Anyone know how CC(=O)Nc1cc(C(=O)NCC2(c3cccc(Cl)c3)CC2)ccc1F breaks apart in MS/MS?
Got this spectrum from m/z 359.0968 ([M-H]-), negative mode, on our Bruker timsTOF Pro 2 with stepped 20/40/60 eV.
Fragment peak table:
MZ = [131.0381,132.0457,175.0512,187.0518,339.0907,359.0973]
h = [38,72,24,66,999,40]
Collision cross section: 193.7
